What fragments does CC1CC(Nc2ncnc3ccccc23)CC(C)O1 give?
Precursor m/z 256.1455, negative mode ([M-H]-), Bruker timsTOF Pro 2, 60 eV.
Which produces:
# m/z	Rel. Int.	label
116.051	85
117.048	644
142.042	412	C8H4N3-
143.061	1000	C9H7N2-
144.058	119	C8H6N3-
170.070	101
Collision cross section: 164.7
